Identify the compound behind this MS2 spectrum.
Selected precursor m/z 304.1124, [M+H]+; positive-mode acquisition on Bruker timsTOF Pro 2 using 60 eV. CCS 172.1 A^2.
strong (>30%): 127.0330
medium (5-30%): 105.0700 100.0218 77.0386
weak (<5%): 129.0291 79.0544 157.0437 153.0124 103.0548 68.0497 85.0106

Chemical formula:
C15H17N3O2S
Predicted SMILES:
Cc1cccc(CNC(=O)Nc2nc3c(s2)COCC3)c1
Identify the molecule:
1-[(3-methylphenyl)methyl]-3-{4H,6H,7H-pyrano[4,3-d][1,3]thiazol-2-yl}urea
